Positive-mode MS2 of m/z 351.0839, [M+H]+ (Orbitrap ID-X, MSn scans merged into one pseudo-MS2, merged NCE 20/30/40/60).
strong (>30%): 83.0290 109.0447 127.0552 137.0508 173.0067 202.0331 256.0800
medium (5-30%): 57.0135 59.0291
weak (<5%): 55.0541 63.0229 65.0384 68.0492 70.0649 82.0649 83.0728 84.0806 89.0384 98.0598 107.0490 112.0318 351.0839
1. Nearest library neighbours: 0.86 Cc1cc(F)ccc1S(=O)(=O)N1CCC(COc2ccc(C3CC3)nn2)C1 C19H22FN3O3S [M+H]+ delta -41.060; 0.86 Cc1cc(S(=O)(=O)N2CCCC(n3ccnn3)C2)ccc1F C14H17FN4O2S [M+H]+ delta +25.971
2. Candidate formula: C13H19FN2O4S2
3. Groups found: sulfonamide; benzene ring; piperidine; aryl fluoride
4. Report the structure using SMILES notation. Cc1ccc(S(=O)(=O)N2CCCC(NS(C)(=O)=O)C2)cc1F
